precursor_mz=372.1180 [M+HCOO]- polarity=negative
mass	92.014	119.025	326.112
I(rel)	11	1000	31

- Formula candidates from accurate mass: C16H20F2NO2P (-0.5 ppm), C15H16F3N3O2 (+1.0 ppm), C12H17N5O6 (+5.9 ppm), C17H23ClFNS (-7.9 ppm), C11H21NO10 (+9.9 ppm); 53 CHNOPSFCl formulas within 10 ppm
- Chemical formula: C15H16F3N3O2
- Give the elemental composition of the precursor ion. C16H17F3N3O4-
- Determine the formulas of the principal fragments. 326.112 C15H15F3N3O2-; 119.025 C6H3N2O-
- What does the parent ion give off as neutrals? CH2O2 (formic acid from the adduct) to 326.112
- Give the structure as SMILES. N#Cc1ccc(OC2CCC(NC(=O)CC(F)(F)F)CC2)nc1
- Which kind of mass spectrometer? Bruker timsTOF Pro 2
- Energy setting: 20/40/60 eV combined
- Collision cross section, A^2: 188.2
